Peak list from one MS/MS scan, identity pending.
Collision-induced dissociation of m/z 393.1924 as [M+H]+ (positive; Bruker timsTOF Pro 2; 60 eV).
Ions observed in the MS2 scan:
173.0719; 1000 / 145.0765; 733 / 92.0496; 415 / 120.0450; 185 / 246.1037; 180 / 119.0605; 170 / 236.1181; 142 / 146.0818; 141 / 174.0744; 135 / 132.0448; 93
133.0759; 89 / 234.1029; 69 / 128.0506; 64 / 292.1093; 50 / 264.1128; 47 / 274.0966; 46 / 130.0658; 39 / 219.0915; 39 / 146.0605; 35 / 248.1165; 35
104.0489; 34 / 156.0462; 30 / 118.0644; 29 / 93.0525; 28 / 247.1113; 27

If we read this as [M+H]+, the neutral should be 393.1924 - 1.0073 = 392.1851 Da.
Searched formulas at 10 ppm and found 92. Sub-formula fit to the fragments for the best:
C22H24N4O3 +0.7 ppm, 98%
C20H29N2O4P -3.5 ppm, 96%
C21H29ClN2O3 -3.9 ppm, 93%
On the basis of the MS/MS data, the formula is C22H24N4O3 (+0.7 ppm; 13 rings and double bonds).
Observed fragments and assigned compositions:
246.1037 C16H12N3+, loss of C6H13NO3
236.1181 C15H14N3+, loss of C7H11NO3
173.0719 C10H9N2O+, loss of C12H16N2O2
145.0765 C9H9N2+, loss of C13H16N2O3
120.0450 C7H6NO+, loss of C15H19N3O2
119.0605 C7H7N2+, loss of C15H18N2O3
92.0496 C6H6N+, loss of C16H19N3O3
Bond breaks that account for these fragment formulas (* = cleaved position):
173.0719 *Cc1cc(=O)n2cccc(C)c2n1
92.0496 *Nc1ccccc1*
Hit: 2-[({9-methyl-4-oxo-4H-pyrido[1,2-a]pyrimidin-2-yl}methyl)amino]-N-[(oxolan-2-yl)methyl]benzamide, C22H24N4O3, Cc1cccn2c(=O)cc(CNc3ccccc3C(=O)NCC3CCCO3)nc12
